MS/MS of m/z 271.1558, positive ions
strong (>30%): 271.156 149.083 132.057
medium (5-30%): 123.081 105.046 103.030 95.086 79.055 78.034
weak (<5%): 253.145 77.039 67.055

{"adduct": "[M+H]+", "formula": "C15H18N4O", "groups": "amide; pyridine; imidazole", "name": "N-({3H-imidazo[4,5-b]pyridin-2-yl}methyl)spiro[2.4]heptane-1-carboxamide", "smiles": "C1CCCC12CC2C(=O)NCc1nc2cccnc2[nH]1", "instrument": "Bruker timsTOF Pro 2", "collision_energy": "stepped 20/40/60 eV", "ccs": "169.3"}
